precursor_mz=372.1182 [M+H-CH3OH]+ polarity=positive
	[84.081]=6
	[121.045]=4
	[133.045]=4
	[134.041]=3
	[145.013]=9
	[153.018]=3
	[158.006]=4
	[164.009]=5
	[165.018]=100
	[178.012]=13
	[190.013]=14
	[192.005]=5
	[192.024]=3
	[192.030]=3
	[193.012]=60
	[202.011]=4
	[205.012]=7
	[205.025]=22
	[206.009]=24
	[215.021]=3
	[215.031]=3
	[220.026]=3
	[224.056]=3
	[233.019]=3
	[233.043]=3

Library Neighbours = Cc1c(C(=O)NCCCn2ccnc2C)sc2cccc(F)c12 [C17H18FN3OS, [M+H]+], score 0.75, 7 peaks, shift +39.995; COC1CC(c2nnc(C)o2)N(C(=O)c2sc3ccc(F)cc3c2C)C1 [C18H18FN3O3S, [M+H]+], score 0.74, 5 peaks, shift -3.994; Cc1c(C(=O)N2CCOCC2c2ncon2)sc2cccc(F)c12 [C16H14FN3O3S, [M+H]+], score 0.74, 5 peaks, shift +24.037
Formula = C20H22FN3O3S
Fragments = 193.012 C10H6FOS+; 190.013 C10H5FNS+; 165.018 C9H6FS+
Groups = amide, methoxy, benzene ring, piperidine, thiophene, aryl fluoride
Name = 2-(5-ethyl-1,2,4-oxadiazol-3-yl)-1-[4-fluoro-3-(methoxymethyl)-1-benzothiophene-2-carbonyl]piperidine
Smiles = c1(C2CCCCN2C(=O)c2sc3cccc(F)c3c2COC)noc(CC)n1
Instrument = Bruker timsTOF Pro 2
Collision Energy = 60 eV
Ccs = 192.0
